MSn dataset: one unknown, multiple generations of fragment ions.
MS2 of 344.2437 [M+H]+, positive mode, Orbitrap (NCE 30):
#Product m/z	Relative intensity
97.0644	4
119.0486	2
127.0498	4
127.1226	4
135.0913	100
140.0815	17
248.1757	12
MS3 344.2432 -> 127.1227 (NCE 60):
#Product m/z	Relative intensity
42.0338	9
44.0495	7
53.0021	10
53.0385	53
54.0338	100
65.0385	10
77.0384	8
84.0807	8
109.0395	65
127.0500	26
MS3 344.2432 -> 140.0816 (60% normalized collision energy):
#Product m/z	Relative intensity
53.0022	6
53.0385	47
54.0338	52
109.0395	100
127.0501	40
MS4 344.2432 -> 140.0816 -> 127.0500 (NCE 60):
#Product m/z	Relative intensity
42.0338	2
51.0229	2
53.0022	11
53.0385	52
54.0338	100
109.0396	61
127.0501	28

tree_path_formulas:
C19H30N5O+ -(C13H20N2)-> C6H10N3O+
FORMULA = C19H29N5O
SMILES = c1(C(=O)N(C)C2CCCc3c2cnn3C)cc(C)nn1C(CC)CC
